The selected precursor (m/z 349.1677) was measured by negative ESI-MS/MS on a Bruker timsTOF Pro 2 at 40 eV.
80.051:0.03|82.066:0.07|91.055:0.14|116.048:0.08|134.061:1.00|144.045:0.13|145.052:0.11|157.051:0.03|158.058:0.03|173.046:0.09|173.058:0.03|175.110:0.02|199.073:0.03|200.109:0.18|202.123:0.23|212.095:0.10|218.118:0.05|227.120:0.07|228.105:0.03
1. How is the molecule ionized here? [M-H]-
2. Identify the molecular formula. C20H22N4O2
3. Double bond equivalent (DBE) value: 12
4. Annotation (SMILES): Cc1ccccc1C(=O)NC(CC(C)C)c1nc(-c2ccncc2)no1
